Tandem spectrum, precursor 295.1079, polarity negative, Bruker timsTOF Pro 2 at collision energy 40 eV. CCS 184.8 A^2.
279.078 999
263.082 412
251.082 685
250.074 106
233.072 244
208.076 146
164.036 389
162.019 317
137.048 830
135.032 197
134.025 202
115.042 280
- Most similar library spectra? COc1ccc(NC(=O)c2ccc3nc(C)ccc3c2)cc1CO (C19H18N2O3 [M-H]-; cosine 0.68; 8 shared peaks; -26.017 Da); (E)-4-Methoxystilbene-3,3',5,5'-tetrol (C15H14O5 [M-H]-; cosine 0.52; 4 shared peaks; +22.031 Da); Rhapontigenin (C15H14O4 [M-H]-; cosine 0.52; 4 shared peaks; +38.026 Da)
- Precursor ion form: [M-H]-
- Which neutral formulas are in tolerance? C17H16N2O3 (-3.1 ppm), C10H21N2O6P (+4.9 ppm), C13H12N8O (+6.0 ppm), C14H23ClF2S (-8.5 ppm); 34 CHNOPSFCl formulas within 10 ppm
- Formula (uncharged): C17H16N2O3
- Major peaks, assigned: 279.078 C16H11N2O3-, 251.082 C15H11N2O2-, 137.048 C7H7NO2-
- Best-matching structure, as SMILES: COc1ccc(NC(=O)c2cccc3cc[nH]c23)cc1CO
